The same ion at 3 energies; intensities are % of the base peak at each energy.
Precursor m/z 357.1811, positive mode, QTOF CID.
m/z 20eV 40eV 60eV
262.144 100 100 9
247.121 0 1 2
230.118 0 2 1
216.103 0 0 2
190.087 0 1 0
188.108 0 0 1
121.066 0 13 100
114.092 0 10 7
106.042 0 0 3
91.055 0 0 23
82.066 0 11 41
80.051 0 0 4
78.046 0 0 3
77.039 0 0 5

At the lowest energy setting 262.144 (C15H20NO3+) is the base peak; at the highest, 121.066 (C8H9O+) is.
How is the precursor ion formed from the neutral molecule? [M+H]+
Proposed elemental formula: C20H24N2O4
Elucidated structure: COc1cccc(CC(=O)N2CC(OC)CC2COc2cccnc2)c1
Name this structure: 1-[(2S,4R)-4-methoxy-2-[(pyridin-3-yloxy)methyl]pyrrolidin-1-yl]-2-(3-methoxyphenyl)ethan-1-one
